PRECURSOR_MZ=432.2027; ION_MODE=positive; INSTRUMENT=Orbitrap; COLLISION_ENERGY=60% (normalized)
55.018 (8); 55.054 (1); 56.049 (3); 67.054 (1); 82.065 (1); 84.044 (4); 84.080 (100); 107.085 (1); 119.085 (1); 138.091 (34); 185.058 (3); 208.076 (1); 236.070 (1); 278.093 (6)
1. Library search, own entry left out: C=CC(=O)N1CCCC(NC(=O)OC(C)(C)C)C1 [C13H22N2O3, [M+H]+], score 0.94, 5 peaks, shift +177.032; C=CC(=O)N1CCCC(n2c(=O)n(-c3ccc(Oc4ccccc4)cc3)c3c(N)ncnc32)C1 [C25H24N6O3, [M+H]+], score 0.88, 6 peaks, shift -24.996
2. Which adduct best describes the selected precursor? [M+H]+
3. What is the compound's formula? C24H25N5O3
4. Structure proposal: c1cc(Oc2ccccc2)ccc1-c1nn(C2CCCN(C(=O)C=C)C2)c(N)c1C(N)=O
5. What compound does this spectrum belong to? Btk inhibitor 2
